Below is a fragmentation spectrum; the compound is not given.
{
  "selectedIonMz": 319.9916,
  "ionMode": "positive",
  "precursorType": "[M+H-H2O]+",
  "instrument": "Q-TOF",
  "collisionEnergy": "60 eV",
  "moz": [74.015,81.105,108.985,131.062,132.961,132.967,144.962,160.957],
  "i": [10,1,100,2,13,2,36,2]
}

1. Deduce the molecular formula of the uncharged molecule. C12H13Cl2NO4S
2. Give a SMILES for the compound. c1ccc(Cl)c(S(=O)(=O)NC2CCC(C(=O)O)C2)c1Cl
